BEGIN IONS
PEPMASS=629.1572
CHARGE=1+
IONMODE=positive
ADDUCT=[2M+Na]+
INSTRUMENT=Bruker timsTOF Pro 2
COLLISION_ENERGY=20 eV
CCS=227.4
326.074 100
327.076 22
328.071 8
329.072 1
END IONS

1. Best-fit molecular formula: C15H14FN3OS
2. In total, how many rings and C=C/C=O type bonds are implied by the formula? 10
